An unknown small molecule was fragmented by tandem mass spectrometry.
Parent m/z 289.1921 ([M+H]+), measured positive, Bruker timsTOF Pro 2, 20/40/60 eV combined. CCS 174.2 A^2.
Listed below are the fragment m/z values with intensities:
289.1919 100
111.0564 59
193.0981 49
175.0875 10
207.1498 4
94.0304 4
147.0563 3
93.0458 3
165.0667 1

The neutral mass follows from [M+H]+ as 289.1921 - 1.0073 = 288.1848 Da.
A 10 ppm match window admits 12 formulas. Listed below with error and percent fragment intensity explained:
C15H29O3P -2.1 ppm, 93%
C17H24N2O2 +3.6 ppm, 100%
C10H21FN8O +9.0 ppm, 90%
Result: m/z 94.0304 explained (C5H4NO+, C17H24N2O2); not explained (C15H29O3P).
On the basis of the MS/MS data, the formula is C17H24N2O2 (+3.6 ppm; 7 rings and double bonds).
Top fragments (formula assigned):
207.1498 C12H19N2O+, loss of C5H6O
193.0981 C10H13N2O2+, loss of C7H12
175.0875 C10H11N2O+, loss of C7H14O
111.0564 C5H7N2O+, loss of C12H18O
94.0304 C5H4NO+, loss of C12H21NO
It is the C17H24N2O2 compound drawn as O=C(Nc1ncccc1OCC1CCCCC1)C1CCC1.
